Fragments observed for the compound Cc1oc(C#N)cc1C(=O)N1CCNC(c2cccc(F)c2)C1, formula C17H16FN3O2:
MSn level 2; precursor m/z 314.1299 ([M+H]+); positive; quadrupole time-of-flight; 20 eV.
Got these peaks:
177.0664	100	C9H9N2O2+
297.1037	32	C17H14FN2O2+
314.1307	19	C17H17FN3O2+
134.0240	8	C7H4NO2+
155.1186	5
138.0716	5	C8H9FN+
134.0967	4	C9H12N+
164.0883	2	C10H11FN+
166.0872	2	C9H12NO2+
Ion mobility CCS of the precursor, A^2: 183.2
